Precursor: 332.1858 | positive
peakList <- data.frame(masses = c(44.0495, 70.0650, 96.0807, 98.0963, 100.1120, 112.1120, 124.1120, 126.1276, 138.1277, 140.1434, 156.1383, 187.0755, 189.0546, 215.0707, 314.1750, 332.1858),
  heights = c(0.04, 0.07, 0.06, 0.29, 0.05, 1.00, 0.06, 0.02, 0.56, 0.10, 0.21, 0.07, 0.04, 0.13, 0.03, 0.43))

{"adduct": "[M+H]+", "formula": "C19H25NO4", "precursor_ion": "C19H26NO4+", "name": "7-[2-hydroxy-3-(4-methyl-1-piperidinyl)propoxy]-4-methyl-2H-chromen-2-one", "smiles": "Cc1cc(=O)oc2cc(OCC(O)CN3CCC(C)CC3)ccc12", "instrument": "Orbitrap ID-X", "collision_energy": "NCE 45%"}
